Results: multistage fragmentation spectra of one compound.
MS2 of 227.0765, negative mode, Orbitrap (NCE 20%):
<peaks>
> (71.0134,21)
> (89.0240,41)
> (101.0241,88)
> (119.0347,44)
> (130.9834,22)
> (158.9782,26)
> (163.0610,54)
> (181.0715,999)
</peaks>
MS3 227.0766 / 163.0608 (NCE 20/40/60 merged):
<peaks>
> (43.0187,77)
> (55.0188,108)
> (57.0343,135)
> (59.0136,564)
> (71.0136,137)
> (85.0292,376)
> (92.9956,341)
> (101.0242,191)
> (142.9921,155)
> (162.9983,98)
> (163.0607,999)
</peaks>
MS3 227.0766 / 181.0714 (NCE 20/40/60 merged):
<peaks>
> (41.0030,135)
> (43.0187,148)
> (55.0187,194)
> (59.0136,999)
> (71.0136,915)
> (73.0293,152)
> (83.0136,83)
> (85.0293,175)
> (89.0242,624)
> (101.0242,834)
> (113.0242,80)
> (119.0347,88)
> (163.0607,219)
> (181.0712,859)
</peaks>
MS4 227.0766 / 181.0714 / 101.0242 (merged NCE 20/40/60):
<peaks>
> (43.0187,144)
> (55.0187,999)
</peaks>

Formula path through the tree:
C7H15O8-, minus CH4O3 gives C6H11O5-
C7H15O8-, minus CH2O2 gives C6H13O6-, minus C2H8O3 gives C4H5O3-
- How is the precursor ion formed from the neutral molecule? [M+HCOO]-
- Proposed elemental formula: C6H14O6
- What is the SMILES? OCC(O)C(O)C(O)C(O)CO
